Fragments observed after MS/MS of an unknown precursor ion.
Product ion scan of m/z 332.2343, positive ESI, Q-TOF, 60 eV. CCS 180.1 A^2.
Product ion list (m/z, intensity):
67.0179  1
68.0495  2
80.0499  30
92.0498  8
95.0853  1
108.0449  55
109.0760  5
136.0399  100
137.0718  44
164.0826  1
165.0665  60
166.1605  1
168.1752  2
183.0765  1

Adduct [M+H]+ -> M = 332.2343 - 1.0073 = 331.2270 Da
Searched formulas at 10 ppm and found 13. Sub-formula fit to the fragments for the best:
C12H29N9S +1.1 ppm, 67%
C19H29N3O2 +3.2 ppm, 100%
C14H30ClN7 +5.7 ppm, 65%
C12H26FN9O +7.8 ppm, 48%
The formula C19H29N3O2 best accounts for the observed fragments, at +3.2 ppm and RDBE 7.
Working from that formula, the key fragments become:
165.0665 C8H9N2O2+, loss of C11H21N
137.0718 C7H9N2O+, loss of C12H21NO
136.0399 C7H6NO2+, loss of C12H24N2
109.0760 C6H9N2+, loss of C13H21NO2
108.0449 C6H6NO+, loss of C13H24N2O
92.0498 C6H6N+, loss of C13H24N2O2
80.0499 C5H6N+, loss of C14H24N2O2
Possible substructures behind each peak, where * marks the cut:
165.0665 *C(=O)c1c(C)c(C)nn(C)c1=O
137.0718 *c1c(C)c(C)nn(C)c1=O
The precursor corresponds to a C19H29N3O2 species with structure Cc1nn(C)c(=O)c(C(=O)N2CCCC3(CCCCC3)CC2)c1C.
